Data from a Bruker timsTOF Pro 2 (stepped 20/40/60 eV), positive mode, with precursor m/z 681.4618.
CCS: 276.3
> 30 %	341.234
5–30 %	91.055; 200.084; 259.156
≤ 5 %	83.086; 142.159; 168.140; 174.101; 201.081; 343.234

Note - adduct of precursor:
[2M+H]+
Formula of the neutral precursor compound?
C20H28N4O
Formula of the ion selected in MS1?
C40H57N8O2+
Annotate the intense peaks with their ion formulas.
341.234 C20H29N4O+, 259.156 C14H19N4O+, 91.055 C7H7+
Compound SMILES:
CCCN(C(=O)Nc1cnn(Cc2ccccc2)c1)C1CCCCC1
